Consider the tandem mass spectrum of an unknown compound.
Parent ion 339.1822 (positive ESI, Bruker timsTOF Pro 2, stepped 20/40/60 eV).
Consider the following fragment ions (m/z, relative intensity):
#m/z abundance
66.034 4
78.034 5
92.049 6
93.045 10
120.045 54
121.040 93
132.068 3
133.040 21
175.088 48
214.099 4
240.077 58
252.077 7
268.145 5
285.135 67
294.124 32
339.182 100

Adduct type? [M+H]+
Assigned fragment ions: 285.135 C15H17N4O2+; 240.077 C13H10N3O2+; 175.088 C10H11N2O+; 121.040 C6H5N2O+; 120.045 C7H6NO+
What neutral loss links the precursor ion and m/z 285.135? C4H6
Empirical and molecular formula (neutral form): C19H22N4O2
Notes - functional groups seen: amide, aniline nitrogen, benzene ring, pyridine
Structure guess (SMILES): CCNC(=O)c1ccc(NC(=O)c2ccc(NCC3CC3)nc2)cc1
